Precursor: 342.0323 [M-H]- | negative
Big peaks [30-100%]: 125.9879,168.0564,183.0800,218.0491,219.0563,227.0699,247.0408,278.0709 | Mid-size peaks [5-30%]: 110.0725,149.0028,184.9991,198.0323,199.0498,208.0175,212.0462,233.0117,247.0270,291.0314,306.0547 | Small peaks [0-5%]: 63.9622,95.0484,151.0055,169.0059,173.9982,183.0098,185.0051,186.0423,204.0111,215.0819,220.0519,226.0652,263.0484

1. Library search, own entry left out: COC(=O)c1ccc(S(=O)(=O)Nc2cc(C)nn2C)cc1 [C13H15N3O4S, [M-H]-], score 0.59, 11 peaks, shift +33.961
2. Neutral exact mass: 343.0394
3. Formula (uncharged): C13H14ClN3O4S
4. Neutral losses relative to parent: ClH (hydrogen chloride) to 306.0547
5. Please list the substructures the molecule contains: ester; methoxy; sulfonamide; benzene ring; pyrazole; aryl chloride
6. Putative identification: methyl 3-chloro-4-[(1,3-dimethyl-1H-pyrazol-5-yl)sulfamoyl]benzoate
7. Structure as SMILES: COC(=O)c1ccc(S(=O)(=O)Nc2cc(C)nn2C)c(Cl)c1
8. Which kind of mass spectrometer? Bruker timsTOF Pro 2
9. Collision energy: 40 eV
10. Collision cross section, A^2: 176.6
